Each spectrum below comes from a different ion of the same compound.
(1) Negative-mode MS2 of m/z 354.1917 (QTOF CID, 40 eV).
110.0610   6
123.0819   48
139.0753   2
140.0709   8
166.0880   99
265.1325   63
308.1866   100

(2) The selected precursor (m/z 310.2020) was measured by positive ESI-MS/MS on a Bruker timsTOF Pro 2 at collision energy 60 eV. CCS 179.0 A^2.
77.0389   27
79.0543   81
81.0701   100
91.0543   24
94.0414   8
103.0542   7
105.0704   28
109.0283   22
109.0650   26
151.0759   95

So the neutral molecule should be 309.1935 from 354.1917 as [M+HCOO]-; 309.1947 from 310.2020 as [M+H]+.
Question: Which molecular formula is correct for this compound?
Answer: C17H27NO4
Question: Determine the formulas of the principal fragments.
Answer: from the [M+H]+ precursor, 151.0759 C9H11O2+; 105.0704 C8H9+; 81.0701 C6H9+; 79.0543 C6H7+; 77.0389 C6H5+
Question: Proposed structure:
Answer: Cc1oc(C(C)C)cc1C(=O)NC(CCO)C1CCOCC1
